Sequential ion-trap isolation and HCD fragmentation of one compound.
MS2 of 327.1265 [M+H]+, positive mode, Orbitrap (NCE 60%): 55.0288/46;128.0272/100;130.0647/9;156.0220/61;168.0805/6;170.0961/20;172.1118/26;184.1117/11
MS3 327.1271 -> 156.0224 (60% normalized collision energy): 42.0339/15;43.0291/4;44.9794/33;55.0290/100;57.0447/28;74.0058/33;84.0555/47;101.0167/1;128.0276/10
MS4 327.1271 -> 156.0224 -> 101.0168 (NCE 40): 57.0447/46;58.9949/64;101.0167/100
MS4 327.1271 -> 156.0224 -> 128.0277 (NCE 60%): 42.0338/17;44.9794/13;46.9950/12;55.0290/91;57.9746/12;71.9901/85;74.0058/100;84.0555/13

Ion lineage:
C17H19N4OS+ -(C12H13N)-> C5H6N3OS+ -(C2HNO)-> C3H5N2S+
C17H19N4OS+ -(C12H13N)-> C5H6N3OS+ -(CO)-> C4H6N3S+
FORMULA: C17H18N4OS
SMILES: C1CCCc2c1c1ccccc1n2C(=O)CSc1nncn1C
